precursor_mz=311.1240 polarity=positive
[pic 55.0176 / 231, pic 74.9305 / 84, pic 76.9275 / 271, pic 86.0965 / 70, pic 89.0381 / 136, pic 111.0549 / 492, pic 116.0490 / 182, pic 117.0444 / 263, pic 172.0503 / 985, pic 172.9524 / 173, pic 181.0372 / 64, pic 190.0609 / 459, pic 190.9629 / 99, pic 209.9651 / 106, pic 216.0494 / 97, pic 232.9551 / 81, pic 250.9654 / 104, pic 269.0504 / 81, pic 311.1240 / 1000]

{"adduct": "[M+H]+", "candidate_formulas": "C14H18N2O6 (+0.8 ppm), C12H20F2N2O3S (+1.5 ppm), C11H19FN2O7 (-2.9 ppm), C23H15F (+3.0 ppm), C15H14N6O2 (-3.5 ppm); 23 CHNOPSFCl formulas within 5 ppm", "formula": "C15H14N6O2", "groups": "amide; benzene ring", "smiles": "Cc1noc(C2CN(C(=O)c3cnn(-c4ccccc4)n3)C2)n1", "instrument": "Orbitrap ID-X", "collision_energy": "NCE 20/30/60 merged"}
